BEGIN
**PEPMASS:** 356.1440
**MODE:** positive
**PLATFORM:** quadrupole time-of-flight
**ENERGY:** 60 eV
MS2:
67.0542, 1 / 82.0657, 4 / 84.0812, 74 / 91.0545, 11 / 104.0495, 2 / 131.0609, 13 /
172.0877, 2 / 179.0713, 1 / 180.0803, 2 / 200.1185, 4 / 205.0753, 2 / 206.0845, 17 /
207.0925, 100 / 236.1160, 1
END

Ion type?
[M+H]+
Possible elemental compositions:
C19H21N3O2S (+3.6 ppm), C8H18F5N7O3 (-6.8 ppm), C13H23ClF5NO2 (+8.4 ppm); 71 CHNOPSFCl formulas within 10 ppm
Give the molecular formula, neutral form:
C19H21N3O2S
MS2 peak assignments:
207.0925 C14H11N2+; 206.0845 C14H10N2+; 84.0812 C5H10N+
Characteristic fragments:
91.0545 = benzyl/tropylium, 84.0812 = tetrahydropyridinium (piperidine type)
Which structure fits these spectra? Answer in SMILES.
O=S(=O)(N1CCCCC1)n1c(Cc2ccccc2)nc2ccccc21
